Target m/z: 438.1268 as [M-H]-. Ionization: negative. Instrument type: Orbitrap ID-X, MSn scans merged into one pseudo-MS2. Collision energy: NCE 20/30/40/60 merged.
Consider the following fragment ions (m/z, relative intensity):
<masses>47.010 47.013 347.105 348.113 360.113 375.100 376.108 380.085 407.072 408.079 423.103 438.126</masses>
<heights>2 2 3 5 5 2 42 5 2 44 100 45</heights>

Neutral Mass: 439.1354
Candidate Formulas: C17H28F2N3O2PS2 (+2.8 ppm), C26H21N3O2S (-3.1 ppm), C12H22ClF4N7O4 (-3.9 ppm); 123 CHNOPSFCl formulas within 5 ppm
Formula: C26H21N3O2S
Fragments: 423.103 C25H17N3O2S-, 408.079 C24H14N3O2S-, 380.085 C23H14N3OS-
Smiles: COc1ccc2cc(-c3nc(-c4ccc([S+](C)[O-])cc4)[nH]c3-c3ccncc3)ccc2c1
